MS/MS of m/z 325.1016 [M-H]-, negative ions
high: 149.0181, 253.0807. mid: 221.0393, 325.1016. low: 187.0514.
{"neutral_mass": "326.1089", "candidate_formulas": "C18H18N2O2S (-0.1 ppm), C10H20ClFN6OS (-0.9 ppm), C16H20FO4P (+1.7 ppm), C26H14 (-2.1 ppm); 30 CHNOPSFCl formulas within 5 ppm", "formula": "C18H18N2O2S", "precursor_ion": "C18H17N2O2S-", "smiles": "O=C(O)CCn1c(SCCc2ccccc2)nc2ccccc21", "instrument": "Orbitrap ID-X", "collision_energy": "NCE 15%"}
